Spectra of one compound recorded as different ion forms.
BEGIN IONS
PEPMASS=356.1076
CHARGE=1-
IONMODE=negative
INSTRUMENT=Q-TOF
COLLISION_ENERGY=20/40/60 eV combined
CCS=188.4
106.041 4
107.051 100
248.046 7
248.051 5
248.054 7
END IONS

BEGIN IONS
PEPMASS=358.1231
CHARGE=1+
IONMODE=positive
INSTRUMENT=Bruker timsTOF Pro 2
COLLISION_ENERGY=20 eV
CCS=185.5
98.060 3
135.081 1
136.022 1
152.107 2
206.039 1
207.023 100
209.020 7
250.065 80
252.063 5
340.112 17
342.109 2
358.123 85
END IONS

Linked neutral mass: 357.1149 from 356.1076 as [M-H]-; 357.1158 from 358.1231 as [M+H]+
Best-fit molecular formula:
C18H19N3O3S
For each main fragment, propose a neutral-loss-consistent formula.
from the [M+H]+ precursor, 340.112 C18H18N3O2S+; 250.065 C11H12N3O2S+; 98.060 C5H8NO+
Please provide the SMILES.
Cc1ccccc1OCCNC(=O)CCc1nnc(-c2ccsc2)o1
What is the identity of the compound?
N-[2-(2-methylphenoxy)ethyl]-3-[5-(thiophen-3-yl)-1,3,4-oxadiazol-2-yl]propanamide
